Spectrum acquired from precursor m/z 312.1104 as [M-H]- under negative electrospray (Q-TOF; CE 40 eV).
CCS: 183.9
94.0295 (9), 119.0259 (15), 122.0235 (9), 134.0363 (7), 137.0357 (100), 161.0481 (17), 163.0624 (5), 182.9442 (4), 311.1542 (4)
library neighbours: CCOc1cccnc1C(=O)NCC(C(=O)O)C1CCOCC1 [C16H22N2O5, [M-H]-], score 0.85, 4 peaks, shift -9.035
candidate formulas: C15H15N5O3 (+0.6 ppm), C10H15F4N5O2 (+4.8 ppm), C15H18ClF2N3 (+6.2 ppm), C13H14F3N5O (+8.4 ppm); 36 CHNOPSFCl formulas within 10 ppm
formula: C15H15N5O3
fragments: 161.0481 C7H5N4O-; 137.0357 C6H5N2O2-; 122.0235 C6H4NO2-; 119.0259 C6H3N2O-; 94.0295 C5H4NO-
groups: amide, pyridine, furan
name: 3-ethoxy-N-{[3-(furan-2-yl)-1H-1,2,4-triazol-5-yl]methyl}pyridine-2-carboxamide
smiles: CCOc1cccnc1C(=O)NCc1nc(-c2ccco2)n[nH]1
